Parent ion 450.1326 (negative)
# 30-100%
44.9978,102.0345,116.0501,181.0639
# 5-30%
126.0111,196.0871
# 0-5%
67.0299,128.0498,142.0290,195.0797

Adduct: [M+HCOO]-
Formula: C22H20ClN5O
Class: Diazinanes / Piperazines
Groups: lactam; tertiary amine; nitrile; benzene ring; piperazine; imidazole; aryl chloride
Smiles: N#Cc1ccc(Cn2cncc2CN2CCN(c3cccc(Cl)c3)C(=O)C2)cc1
Instrument: Orbitrap ID-X
Collision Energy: NCE 60%
